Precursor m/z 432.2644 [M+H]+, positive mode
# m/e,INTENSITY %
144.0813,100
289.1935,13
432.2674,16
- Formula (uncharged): C27H33N3O2
- Peak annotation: 144.0813 C10H10N+
- Unsaturation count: 13
- SMILES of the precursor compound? CC(C)CCNC(=O)C1(C)CCc2ccccc2C(=O)N1CCc1c[nH]c2ccccc12
- Instrument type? Orbitrap ID-X
- Which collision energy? NCE 15%
